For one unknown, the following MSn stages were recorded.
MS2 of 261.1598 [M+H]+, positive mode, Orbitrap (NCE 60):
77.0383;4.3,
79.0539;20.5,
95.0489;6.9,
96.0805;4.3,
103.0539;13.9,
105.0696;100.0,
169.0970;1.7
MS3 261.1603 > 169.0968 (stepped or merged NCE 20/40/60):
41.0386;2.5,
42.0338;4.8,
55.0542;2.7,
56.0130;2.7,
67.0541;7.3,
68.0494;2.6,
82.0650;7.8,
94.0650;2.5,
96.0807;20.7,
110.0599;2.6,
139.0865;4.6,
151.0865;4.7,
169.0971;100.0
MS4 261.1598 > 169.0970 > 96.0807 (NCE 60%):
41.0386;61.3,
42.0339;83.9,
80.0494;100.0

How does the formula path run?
C15H21N2O2+ -(C7H8)-> C8H13N2O2+ -(C2H3NO2)-> C6H10N+
Question: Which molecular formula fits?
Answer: C15H20N2O2
Question: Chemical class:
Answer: Organoheterocyclic compounds > Azaspirodecane derivatives
Question: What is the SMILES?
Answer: N1CC2(CCN(CCc3ccccc3)CC2)OC1=O
Question: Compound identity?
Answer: fenspiride
